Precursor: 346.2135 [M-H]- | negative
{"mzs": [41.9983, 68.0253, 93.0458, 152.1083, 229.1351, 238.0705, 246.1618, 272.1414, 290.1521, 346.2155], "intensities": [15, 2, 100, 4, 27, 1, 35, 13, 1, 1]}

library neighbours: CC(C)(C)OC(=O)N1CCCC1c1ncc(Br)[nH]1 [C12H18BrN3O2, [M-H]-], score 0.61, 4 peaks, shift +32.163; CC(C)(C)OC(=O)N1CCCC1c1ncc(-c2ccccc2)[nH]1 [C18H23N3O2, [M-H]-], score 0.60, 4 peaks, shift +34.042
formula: C19H29N3O3
fragments: 272.1414 C15H18N3O2-; 246.1618 C14H20N3O-; 229.1351 C14H17N2O-; 152.1083 C9H14NO-; 93.0458 C5H5N2-; 41.9983 CNO-
neutral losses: C5H8O2 (a Boc group, as isobutene + CO2) to 246.1618
smiles: C1(C(C)NC(=O)OC(C)(C)C)CCC(C(=O)Nc2ccncc2)CC1
instrument: Orbitrap ID-X
collision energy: 45% (normalized)
